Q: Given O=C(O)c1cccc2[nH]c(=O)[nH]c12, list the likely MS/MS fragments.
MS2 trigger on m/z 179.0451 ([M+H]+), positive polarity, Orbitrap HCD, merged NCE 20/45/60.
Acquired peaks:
78.0336,0.11
101.0029,0.03
105.0447,0.78 (C6H5N2+)
106.0287,0.03
151.0504,0.19 (C7H7N2O2+)
161.0345,0.11 (C8H5N2O2+)
179.0453,1.00 (C8H7N2O3+)
